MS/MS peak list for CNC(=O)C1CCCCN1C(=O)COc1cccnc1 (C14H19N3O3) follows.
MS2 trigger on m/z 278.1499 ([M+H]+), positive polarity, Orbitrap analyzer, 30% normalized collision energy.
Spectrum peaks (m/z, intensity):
84.080:16 96.044:6 96.080:2 100.039:3 108.044:4 135.044:9 136.039:2 183.113:6 191.118:14 219.113:100 247.108:4
